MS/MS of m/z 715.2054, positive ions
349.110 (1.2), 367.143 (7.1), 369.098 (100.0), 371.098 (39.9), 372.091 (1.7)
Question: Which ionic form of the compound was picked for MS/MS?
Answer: [2M+Na]+
Question: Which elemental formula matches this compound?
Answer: C18H19ClN2O3
Question: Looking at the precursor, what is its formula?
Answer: C36H38Cl2N4NaO6+
Question: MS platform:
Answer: Bruker timsTOF Pro 2
Question: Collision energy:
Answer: 40 eV
Question: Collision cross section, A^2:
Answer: 257.5
